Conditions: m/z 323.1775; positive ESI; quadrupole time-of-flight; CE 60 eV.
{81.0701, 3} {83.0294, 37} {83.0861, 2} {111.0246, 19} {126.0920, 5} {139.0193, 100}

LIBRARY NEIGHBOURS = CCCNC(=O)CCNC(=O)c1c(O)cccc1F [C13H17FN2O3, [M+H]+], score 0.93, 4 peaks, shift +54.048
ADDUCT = [M+H]+
FORMULA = C17H23FN2O3
PRECURSOR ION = C17H24FN2O3+
FRAGMENTS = 139.0193 C7H4FO2+; 126.0920 C7H12NO+; 111.0246 C6H4FO+; 83.0294 C5H4F+; 81.0701 C6H9+
SMILES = CC(C)NC(=O)C1CCCC(NC(=O)c2ccc(O)cc2F)C1
